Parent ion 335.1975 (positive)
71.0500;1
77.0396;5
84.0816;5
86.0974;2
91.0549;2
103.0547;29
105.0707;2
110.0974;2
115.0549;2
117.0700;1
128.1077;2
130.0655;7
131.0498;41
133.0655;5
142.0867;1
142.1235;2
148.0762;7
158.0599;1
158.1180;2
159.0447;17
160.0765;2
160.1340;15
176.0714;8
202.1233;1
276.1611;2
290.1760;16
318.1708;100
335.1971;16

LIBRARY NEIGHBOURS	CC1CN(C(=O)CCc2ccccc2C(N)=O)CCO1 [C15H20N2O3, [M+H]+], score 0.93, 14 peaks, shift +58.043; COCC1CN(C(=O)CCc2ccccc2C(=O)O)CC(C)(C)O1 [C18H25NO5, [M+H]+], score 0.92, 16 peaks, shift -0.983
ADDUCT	[M+H]+
NEUTRAL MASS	334.1893
FORMULA	C18H26N2O4
FRAGMENTS	318.1708 C18H24NO4+; 290.1760 C17H24NO3+; 176.0714 C10H10NO2+; 160.1340 C8H18NO2+; 159.0447 C10H7O2+; 131.0498 C9H7O+; 130.0655 C9H8N+; 103.0547 C8H7+
SMILES	COCC1CN(C(=O)CCc2ccccc2C(N)=O)CC(C)(C)O1
INSTRUMENT	Bruker timsTOF Pro 2
COLLISION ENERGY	stepped 20/40/60 eV
CCS	180.9
